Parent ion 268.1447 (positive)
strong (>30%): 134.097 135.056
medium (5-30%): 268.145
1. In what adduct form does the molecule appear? [M+H]+
2. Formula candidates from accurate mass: C16H17N3O (+1.0 ppm), C8H21N5O3S (+3.4 ppm), C9H14FN9 (+6.8 ppm); 12 CHNOPSFCl formulas within 10 ppm
3. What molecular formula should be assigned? C16H17N3O
4. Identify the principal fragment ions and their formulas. 135.056 C7H7N2O+, 134.097 C9H12N+
5. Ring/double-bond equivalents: 10
6. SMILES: Cc1ccncc1NC(=O)N1CCc2ccccc2C1
7. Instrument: Bruker timsTOF Pro 2
8. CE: 20 eV
9. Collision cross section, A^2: 167.1
